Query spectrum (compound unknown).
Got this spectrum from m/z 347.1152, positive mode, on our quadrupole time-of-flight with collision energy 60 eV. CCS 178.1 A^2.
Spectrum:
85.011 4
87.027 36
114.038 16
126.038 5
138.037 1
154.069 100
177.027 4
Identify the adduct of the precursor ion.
[M+H]+
Give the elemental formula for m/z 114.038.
C5H8NS+
The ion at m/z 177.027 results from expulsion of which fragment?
C8H14N2S
Molecular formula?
C14H17F3N4OS
How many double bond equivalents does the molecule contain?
7
What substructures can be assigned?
amide; pyrazole; thiazole; trifluoromethyl
Assigned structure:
c1(C(=O)NC(C)(C)c2nc(C)c(C)s2)ccn(CC(F)(F)F)n1
